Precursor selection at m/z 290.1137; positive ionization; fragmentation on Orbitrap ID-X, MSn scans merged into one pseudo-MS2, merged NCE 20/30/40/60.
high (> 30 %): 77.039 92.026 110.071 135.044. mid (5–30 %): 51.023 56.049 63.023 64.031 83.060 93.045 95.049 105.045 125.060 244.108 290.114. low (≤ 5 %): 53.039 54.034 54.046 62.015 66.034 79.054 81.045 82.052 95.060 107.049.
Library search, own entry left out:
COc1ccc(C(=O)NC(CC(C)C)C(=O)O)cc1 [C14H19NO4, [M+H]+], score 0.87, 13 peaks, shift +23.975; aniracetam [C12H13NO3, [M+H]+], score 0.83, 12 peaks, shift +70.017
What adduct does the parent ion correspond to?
[M+H]+
Candidate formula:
C14H15N3O4
Substructure-indicative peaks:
135.044 = methylenedioxybenzyl or methoxybenzoyl; 110.071 = histidine immonium; 77.039 = phenyl
Chemotaxonomic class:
Carboxylic acids and derivatives / Amino acids, peptides, and analogues
Resolved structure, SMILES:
COc1ccc(C(=O)NC(Cc2cnc[nH]2)C(=O)O)cc1
